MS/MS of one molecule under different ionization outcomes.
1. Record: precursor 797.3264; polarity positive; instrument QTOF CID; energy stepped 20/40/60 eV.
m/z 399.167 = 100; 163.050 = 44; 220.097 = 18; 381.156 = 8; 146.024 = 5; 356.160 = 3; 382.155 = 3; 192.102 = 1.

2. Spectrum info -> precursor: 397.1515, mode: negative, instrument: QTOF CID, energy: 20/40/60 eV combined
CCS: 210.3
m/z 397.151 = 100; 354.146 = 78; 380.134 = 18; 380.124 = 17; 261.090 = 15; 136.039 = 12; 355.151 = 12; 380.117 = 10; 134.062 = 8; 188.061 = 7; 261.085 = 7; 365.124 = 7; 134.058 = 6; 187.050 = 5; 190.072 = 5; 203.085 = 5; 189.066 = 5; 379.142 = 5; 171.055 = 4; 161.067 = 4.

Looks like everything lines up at 398.1596 from 797.3264 as [2M+H]+, 398.1588 from 397.1515 as [M-H]- neutral.
{"formula": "C20H22N4O5", "fragments": "from the [M-H]- precursor, 380.124 C20H18N3O5-, 354.146 C19H20N3O4-, 188.061 C10H8N2O2-, 136.039 C7H6NO2-, 134.062 C8H8NO-", "smiles": "COc1cc(OC)cc(N2CCC(NC(=O)c3cccc(NC(N)=O)c3)C2=O)c1"}
